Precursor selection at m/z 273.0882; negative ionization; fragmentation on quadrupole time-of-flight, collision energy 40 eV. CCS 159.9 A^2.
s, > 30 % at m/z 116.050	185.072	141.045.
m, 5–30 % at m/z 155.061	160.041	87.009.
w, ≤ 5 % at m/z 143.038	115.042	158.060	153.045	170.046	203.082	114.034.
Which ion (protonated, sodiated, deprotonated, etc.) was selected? [M-H]-. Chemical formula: C14H14N2O4. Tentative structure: O=C(O)C1CN(C(=O)c2cccc3cc[nH]c23)CCO1.
